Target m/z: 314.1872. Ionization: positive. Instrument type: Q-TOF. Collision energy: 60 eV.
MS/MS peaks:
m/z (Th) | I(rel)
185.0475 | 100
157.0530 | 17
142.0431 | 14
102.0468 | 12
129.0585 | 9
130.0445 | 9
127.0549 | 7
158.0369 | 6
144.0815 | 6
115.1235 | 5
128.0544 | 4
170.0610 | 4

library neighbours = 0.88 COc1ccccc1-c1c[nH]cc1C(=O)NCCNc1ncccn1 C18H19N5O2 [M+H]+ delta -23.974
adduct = [M+H]+
candidate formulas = C16H28NO3P (-2.4 ppm), C18H23N3O2 (+2.9 ppm), C17H28ClNO2 (-3.0 ppm), C11H28FN5S2 (+9.3 ppm); 26 CHNOPSFCl formulas within 10 ppm
formula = C18H23N3O2
fragments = 185.0475 C11H7NO2+; 157.0530 C10H7NO+; 142.0431 C10H6O+; 129.0585 C9H7N+; 127.0549 C10H7+
groups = amide, methoxy, tertiary amine, benzene ring, piperazine
smiles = COc1ccccc1-c1c[nH]cc1C(=O)N1CCN(C)CC1C
